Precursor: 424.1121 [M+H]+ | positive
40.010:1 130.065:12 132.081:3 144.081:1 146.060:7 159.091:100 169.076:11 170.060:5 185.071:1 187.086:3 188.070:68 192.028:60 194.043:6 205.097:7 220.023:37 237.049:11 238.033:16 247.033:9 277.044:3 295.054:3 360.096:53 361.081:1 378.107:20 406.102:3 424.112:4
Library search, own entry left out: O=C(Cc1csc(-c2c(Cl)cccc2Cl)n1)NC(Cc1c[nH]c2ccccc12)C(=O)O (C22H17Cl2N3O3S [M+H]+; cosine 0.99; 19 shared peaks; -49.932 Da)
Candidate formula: C22H18FN3O3S
Precursor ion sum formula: C22H19FN3O3S+
Exercise: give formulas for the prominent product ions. 378.107 C21H17FN3OS+, 360.096 C21H15FN3S+, 237.049 C11H10FN2OS+, 220.023 C11H7FNOS+, 192.028 C10H7FNS+, 188.070 C11H10NO2+, 159.091 C10H11N2+, 130.065 C9H8N+
Signature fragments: 159.091 = tryptophan immonium; 130.065 = indolylmethyl (quinolinium)
What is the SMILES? O=C(Cc1csc(-c2ccc(F)cc2)n1)NC(Cc1c[nH]c2ccccc12)C(=O)O
Which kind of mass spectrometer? Orbitrap ID-X
Energy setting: 30% (normalized)
